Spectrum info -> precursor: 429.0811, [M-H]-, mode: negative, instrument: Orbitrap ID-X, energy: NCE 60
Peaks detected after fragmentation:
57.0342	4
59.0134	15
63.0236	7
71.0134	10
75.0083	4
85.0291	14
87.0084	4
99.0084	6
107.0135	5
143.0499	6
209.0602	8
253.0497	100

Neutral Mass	430.0900
Precursor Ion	C21H17O10-
Formula	C21H18O10
Rdbe	13
Np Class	Shikimates and Phenylpropanoids / Flavonoids / Flavones
Groups	carboxylic acid, phenol, alcohol, glycoside, benzene ring
Smiles	O=C(O)C1OC(Oc2cc(O)c3c(=O)cc(-c4ccccc4)oc3c2)C(O)C(O)C1O
Name	Chrysin 7-glucuronide
Main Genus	Scutellaria
